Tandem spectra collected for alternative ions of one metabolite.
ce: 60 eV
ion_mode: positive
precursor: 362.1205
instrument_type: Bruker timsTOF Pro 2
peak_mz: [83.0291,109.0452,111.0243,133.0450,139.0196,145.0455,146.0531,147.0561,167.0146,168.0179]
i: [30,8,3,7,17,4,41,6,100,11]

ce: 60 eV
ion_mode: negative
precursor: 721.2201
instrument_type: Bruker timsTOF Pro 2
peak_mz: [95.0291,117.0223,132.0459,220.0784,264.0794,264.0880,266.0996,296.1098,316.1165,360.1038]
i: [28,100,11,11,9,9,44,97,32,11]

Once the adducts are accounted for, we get 361.1132 from 362.1205 as [M+H]+, 361.1137 from 721.2201 as [2M-H]-.
Formula: C19H17F2NO4
Fragments: from the [M+H]+ precursor, 146.0531 C10H7F+; 139.0196 C7H4FO2+; 133.0450 C9H6F+; 111.0243 C6H4FO+; 109.0452 C7H6F+
Smiles: O=C(O)c1ccc(C(=O)NCC2CCOC2c2ccc(F)cc2)c(F)c1
